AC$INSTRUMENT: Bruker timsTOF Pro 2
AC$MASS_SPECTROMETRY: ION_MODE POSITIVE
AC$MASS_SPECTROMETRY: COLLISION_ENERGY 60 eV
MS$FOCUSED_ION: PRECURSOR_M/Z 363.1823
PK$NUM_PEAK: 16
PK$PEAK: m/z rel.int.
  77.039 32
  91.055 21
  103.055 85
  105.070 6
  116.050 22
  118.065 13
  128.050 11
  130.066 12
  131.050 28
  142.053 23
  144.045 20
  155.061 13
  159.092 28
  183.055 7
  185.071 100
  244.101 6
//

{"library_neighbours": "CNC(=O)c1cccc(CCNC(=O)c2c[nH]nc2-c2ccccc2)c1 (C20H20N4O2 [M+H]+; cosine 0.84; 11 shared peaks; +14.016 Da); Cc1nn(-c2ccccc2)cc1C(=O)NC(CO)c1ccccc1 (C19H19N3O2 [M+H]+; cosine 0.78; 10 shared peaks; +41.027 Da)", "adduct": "[M+H]+", "neutral_mass": "362.1743", "candidate_formulas": "C21H22N4O2 (+2.1 ppm), C17H30O6S (-3.6 ppm), C13H27ClN8S (-4.9 ppm); 67 CHNOPSFCl formulas within 10 ppm", "formula": "C21H22N4O2", "fragments": "185.071 C11H9N2O+; 103.055 C8H7+; 77.039 C6H5+", "diagnostic_ions": "91.055 = benzyl/tropylium, 77.039 = phenyl", "groups": "amide; benzene ring; pyrazole", "smiles": "c1ccc(-c2nn(C)cc2C(=O)NCCc2cccc(C(=O)NC)c2)cc1", "name": "1-methyl-N-{2-[3-(methylcarbamoyl)phenyl]ethyl}-3-phenyl-1H-pyrazole-4-carboxamide"}
